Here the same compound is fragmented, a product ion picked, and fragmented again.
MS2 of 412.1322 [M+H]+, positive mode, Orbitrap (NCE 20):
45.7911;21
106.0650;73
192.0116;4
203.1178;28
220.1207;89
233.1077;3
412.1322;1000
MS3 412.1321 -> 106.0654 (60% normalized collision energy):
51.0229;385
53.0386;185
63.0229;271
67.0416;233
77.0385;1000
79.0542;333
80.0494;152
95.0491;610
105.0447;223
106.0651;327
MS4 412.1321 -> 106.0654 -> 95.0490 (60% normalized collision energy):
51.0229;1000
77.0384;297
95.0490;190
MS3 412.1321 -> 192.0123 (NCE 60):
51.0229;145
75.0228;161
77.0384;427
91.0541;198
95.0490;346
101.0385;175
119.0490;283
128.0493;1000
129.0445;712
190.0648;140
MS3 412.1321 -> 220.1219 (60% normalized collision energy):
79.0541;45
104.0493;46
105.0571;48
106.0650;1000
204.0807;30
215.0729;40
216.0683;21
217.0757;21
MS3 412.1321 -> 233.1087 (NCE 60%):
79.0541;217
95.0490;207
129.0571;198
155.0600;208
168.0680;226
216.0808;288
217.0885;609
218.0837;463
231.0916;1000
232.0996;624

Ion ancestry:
C21H22N3O4S+ -(C14H14N2O4S)-> C7H8N+
C21H22N3O4S+ -(C12H16N2O2)-> C9H6NO2S+
C21H22N3O4S+ -(C9H6NO2S)-> C12H16N2O2+
1. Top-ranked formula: C21H21N3O4S
2. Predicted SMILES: O=C(Cc1ccc(NS(=O)(=O)c2cccc3cccnc23)cc1)N1CCOCC1
